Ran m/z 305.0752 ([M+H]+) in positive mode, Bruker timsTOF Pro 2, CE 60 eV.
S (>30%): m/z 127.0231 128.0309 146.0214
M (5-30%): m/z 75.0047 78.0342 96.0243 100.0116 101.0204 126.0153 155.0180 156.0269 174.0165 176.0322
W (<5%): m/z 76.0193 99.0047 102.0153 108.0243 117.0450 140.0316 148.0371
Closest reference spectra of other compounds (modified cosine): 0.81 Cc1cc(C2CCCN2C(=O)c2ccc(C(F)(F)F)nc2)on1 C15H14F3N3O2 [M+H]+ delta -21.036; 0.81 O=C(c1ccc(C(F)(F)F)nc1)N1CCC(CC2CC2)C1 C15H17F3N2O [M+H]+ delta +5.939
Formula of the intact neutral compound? C12H11F3N2O4
Label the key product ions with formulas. 176.0322 C7H5F3NO+; 174.0165 C7H3F3NO+; 155.0180 C7H3F2NO+; 146.0214 C6H3F3N+; 128.0309 C6H4F2N+; 127.0231 C6H3F2N+; 126.0153 C6H2F2N+; 78.0342 C5H4N+
Which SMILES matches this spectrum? O=C(O)C1CN(C(=O)c2ccc(C(F)(F)F)nc2)CCO1
